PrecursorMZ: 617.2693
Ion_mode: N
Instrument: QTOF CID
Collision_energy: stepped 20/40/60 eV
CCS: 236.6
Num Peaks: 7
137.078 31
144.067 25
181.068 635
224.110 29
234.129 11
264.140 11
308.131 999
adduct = [2M-H]-
formula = C16H20FNO4
fragments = 308.131 C16H19FNO4-; 137.078 C9H10F-
smiles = CC(Cc1cccc(F)c1)C(=O)N1CCOC(CC(=O)O)C1
